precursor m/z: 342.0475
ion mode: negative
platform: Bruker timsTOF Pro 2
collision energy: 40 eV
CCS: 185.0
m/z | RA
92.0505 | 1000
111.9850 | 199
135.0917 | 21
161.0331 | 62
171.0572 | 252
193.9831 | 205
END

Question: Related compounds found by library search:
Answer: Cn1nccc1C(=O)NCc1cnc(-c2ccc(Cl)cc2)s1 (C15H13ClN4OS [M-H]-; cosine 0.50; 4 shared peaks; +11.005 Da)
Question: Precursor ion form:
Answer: [M-H]-
Question: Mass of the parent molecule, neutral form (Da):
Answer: 343.0546
Question: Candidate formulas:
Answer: C17H14ClN3OS (+0.5 ppm), C12H17ClF2NO4P (-1.2 ppm), C8H15Cl2N7O4 (-4.3 ppm), C8H10F4N7O2P (-6.4 ppm); 103 CHNOPSFCl formulas within 10 ppm
Question: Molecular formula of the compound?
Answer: C17H14ClN3OS
Question: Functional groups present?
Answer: amide; benzene ring; pyridine; thiazole; aryl chloride
Question: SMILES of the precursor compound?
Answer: C(=O)(Cc1cccnc1)NCc1cnc(-c2ccc(Cl)cc2)s1
